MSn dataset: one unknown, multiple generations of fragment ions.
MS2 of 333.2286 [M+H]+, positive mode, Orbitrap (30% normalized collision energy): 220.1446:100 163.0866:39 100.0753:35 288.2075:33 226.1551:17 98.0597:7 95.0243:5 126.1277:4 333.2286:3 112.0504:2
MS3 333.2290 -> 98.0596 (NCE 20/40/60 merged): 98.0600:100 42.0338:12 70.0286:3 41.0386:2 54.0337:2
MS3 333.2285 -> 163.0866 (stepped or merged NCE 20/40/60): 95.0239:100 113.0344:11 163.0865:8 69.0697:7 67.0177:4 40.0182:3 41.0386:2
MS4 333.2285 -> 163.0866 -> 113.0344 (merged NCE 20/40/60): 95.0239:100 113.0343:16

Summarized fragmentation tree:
C18H29N4O2+ -(C13H21N3O)-> C5H8NO+
C18H29N4O2+ -(C9H18N2O)-> C9H11N2O+
- From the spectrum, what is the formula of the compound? C18H28N4O2
- Which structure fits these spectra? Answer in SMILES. CC1(C)CCC(NC(=O)c2ccnn2C2CCCC2)(C(N)=O)CC1
